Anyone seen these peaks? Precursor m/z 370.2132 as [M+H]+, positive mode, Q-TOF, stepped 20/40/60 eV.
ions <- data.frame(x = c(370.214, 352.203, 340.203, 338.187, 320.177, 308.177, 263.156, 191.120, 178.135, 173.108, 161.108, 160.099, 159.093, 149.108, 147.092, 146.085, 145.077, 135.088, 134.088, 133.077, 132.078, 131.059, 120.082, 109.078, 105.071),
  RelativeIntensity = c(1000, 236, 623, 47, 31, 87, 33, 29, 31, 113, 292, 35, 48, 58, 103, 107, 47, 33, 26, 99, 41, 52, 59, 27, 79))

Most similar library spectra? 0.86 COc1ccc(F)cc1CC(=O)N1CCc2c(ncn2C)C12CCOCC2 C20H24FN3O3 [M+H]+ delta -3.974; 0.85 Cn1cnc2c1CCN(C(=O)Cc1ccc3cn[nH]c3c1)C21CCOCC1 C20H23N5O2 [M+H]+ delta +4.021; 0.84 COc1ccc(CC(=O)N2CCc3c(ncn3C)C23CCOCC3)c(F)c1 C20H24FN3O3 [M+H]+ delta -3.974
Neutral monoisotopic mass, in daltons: 369.2052
Which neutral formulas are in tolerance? C21H27N3O3 (+1.8 ppm), C11H25F2N9O3 (+2.9 ppm), C14H32FN5OS2 (+7.3 ppm); 46 CHNOPSFCl formulas within 10 ppm
Assigned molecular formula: C21H27N3O3
Note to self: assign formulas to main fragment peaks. 352.203 C21H26N3O2+, 340.203 C20H26N3O2+, 308.177 C19H22N3O+, 173.108 C11H13N2+, 161.108 C10H13N2+, 147.092 C9H11N2+, 146.085 C9H10N2+, 133.077 C8H9N2+
Detected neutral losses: H2O (water) to 352.203, CH2O (formaldehyde) to 340.203
Moieties: amide, methoxy, benzene ring, imidazole
Proposed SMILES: COCc1cccc(CC(=O)N2CCc3c(ncn3C)C23CCOCC3)c1
